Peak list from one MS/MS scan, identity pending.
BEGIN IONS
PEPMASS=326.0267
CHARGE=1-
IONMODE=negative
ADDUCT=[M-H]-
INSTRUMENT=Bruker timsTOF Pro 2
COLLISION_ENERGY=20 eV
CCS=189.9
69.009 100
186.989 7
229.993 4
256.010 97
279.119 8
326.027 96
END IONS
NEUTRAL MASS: 327.0331
FRAGMENTS: 256.010 C9H11BrN3O-, 229.993 C7H9BrN3O-, 186.989 C6H8BrN2-, 69.009 C2HN2O-
FORMULA: C11H14BrN5O2
RDBE: 7
SMILES: C(C)(C)c1n[nH]c(C(=O)NC(C)c2ncon2)c1Br
